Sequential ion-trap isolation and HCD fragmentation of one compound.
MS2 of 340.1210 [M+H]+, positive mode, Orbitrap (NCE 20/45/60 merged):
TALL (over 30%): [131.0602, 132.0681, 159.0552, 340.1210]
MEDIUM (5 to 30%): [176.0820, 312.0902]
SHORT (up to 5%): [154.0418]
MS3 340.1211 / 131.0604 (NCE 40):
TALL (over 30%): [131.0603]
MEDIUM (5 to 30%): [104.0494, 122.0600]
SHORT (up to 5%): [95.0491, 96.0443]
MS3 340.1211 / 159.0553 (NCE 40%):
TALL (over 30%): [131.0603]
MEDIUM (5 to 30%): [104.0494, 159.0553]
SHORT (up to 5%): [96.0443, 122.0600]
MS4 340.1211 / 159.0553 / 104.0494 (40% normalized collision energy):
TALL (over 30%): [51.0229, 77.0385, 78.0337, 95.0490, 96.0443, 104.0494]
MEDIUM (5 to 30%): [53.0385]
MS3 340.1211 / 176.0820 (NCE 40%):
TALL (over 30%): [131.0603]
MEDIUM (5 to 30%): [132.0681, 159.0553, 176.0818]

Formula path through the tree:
C19H19ClN3O+, minus C11H12ClNO gives C8H7N2+
C19H19ClN3O+, minus C10H12ClN gives C9H7N2O+, minus C2HNO gives C7H6N+
C19H19ClN3O+, minus C10H9Cl gives C9H10N3O+
Q: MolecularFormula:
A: C19H18ClN3O
Q: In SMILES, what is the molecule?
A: O=C(Cc1c[nH]c2ncccc12)NC1(c2ccc(Cl)cc2)CCC1
Q: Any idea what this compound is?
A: N-[1-(4-chlorophenyl)cyclobutyl]-2-{1H-pyrrolo[2,3-b]pyridin-3-yl}acetamide
